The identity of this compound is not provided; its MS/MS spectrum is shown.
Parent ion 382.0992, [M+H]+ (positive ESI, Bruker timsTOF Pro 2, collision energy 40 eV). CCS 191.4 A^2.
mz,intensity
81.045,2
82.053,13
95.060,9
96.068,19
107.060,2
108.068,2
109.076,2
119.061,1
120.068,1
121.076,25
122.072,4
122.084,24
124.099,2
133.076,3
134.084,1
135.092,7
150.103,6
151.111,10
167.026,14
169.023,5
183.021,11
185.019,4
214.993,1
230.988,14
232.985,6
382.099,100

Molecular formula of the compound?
C17H20ClN3O3S
Substructure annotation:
sulfonamide; benzene ring; imidazole; aryl chloride
SMILES:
CC1Cc2cc(S(=O)(=O)NCC3CCc4nccn4C3)cc(Cl)c2O1
